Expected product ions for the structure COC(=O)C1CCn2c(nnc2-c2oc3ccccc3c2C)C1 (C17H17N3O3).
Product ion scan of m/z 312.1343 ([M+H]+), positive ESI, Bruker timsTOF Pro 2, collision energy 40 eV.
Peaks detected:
(131.049 | 9) C9H7O+; (146.061 | 9); (158.062 | 10); (212.083 | 7) C12H10N3O+; (224.118 | 10) C14H14N3+; (250.099 | 6) C15H12N3O+; (252.114 | 100) C15H14N3O+; (312.136 | 71) C17H18N3O3+
